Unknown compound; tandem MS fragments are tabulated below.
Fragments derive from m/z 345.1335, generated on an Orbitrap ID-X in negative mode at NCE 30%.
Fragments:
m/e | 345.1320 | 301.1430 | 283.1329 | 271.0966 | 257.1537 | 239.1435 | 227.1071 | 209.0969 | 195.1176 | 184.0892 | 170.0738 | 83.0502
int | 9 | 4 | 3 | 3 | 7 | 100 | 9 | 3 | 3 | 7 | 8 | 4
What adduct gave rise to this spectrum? [M-H]-. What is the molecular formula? C19H22O6. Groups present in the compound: carboxylic acid, lactone, alcohol. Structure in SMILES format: C=C1CC23CC1C(O)CC2C12C=CC(O)C(C)(C(=O)O1)C2C3C(=O)O. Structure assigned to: Gibberellin A30. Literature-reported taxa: Prunus persica, Prunus cerasus, Ipomoea alba.
